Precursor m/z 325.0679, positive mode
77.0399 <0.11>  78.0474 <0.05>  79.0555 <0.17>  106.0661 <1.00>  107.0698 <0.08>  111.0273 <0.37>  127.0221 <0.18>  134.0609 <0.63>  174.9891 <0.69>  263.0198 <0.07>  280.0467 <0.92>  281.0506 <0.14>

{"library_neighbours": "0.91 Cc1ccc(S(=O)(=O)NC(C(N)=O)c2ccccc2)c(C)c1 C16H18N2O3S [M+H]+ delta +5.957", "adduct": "[M+H]+", "candidate_formulas": "C14H16N2O3S2 (+1.2 ppm), C7H5F5N10 (-3.9 ppm), C12H7F3N6O2 (+7.3 ppm), C7H16F3N4O3PS (-8.2 ppm), C10H14ClFN4O5 (-9.4 ppm); 94 CHNOPSFCl formulas within 10 ppm", "formula": "C14H16N2O3S2", "diagnostic_ions": "77.0399 = phenyl", "smiles": "c1ccc(C(NS(=O)(=O)c2cc(C)sc2C)C(N)=O)cc1", "instrument": "Bruker timsTOF Pro 2", "collision_energy": "20/40/60 eV combined", "ccs": "170.9"}
